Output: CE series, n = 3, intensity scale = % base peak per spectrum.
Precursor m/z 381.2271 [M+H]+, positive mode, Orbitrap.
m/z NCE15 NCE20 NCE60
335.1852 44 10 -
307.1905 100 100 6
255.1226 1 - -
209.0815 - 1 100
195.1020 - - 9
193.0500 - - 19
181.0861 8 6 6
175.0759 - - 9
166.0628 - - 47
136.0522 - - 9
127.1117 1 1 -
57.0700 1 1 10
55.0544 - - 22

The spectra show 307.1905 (C18H27O4+) as the strongest signal at low energy, with 209.0815 (C11H13O4+) taking its place at high energy.
Formula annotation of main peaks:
335.1852 C19H27O5+, 307.1905 C18H27O4+, 209.0815 C11H13O4+, 193.0500 C10H9O4+, 166.0628 C9H10O3+, 57.0700 C4H9+, 55.0544 C4H7+
What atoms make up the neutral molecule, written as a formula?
C21H32O6
Putative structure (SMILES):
C(CC)CCCCC(=O)c1cc(OC)c(OC)c(OC)c1CC(=O)OCC
